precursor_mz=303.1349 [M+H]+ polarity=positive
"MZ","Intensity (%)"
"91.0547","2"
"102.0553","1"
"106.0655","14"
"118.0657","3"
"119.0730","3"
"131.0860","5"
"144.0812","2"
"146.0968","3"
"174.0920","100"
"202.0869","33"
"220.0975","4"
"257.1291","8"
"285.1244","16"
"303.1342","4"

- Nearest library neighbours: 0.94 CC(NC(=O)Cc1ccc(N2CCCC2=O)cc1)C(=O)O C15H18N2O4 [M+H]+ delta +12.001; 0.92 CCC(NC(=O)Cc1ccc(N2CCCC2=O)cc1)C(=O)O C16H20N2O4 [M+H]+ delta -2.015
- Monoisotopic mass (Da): 302.1267
- Candidate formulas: C16H24ClFS (+1.6 ppm), C16H18N2O4 (+3.2 ppm), C8H23ClN6O2S (-5.1 ppm), C11H18F4N2O3 (+7.5 ppm), C9H23FN4O2S2 (+9.9 ppm); 40 CHNOPSFCl formulas within 10 ppm
- Give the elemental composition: C16H18N2O4
- Assigned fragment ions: 285.1244 C16H17N2O3+, 257.1291 C15H17N2O2+, 220.0975 C12H14NO3+, 202.0869 C12H12NO2+, 174.0920 C11H12NO+, 131.0860 C10H11+, 119.0730 C8H9N+, 106.0655 C7H8N+
- Which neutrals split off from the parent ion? H2O (water) to 285.1244; CH2O2 (formic acid (or H2O + CO)) to 257.1291
- Any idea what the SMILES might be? O=C(Cc1ccc(N2CCCC2=O)cc1)NC1(C(=O)O)CC1
- Name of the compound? 1-{2-[4-(2-oxopyrrolidin-1-yl)phenyl]acetamido}cyclopropane-1-carboxylic acid
- Which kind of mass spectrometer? Bruker timsTOF Pro 2
- Collision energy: 20/40/60 eV combined
- CCS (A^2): 165.2
